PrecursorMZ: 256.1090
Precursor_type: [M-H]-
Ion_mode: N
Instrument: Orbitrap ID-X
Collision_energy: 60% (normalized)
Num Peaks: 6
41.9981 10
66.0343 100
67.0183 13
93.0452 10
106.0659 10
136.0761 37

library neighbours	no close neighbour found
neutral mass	257.1164
candidate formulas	C14H15N3O2 (-0.6 ppm), C6H17ClFN7O (-1.7 ppm), C9H18F3N3S (-4.2 ppm), C8H21Cl2N5 (-4.4 ppm), C9H15F4N3O (+4.5 ppm); 8 CHNOPSFCl formulas within 5 ppm
formula	C14H15N3O2
fragments	136.0761 C8H10NO-, 106.0659 C7H8N-, 93.0452 C5H5N2-, 67.0183 C4H3O-, 66.0343 C4H4N-, 41.9981 CNO-
rdbe	9
smiles	O=C(Nc1ccncc1)N1CCCC1c1ccco1
